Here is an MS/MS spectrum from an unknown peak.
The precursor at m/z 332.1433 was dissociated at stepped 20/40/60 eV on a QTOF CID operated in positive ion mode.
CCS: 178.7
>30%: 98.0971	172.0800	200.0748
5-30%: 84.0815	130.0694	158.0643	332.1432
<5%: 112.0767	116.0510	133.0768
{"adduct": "[M+H]+", "formula": "C17H21N3O2S", "smiles": "Cc1ccccc1-c1noc(CSCC(=O)N2CCCCC2)n1"}
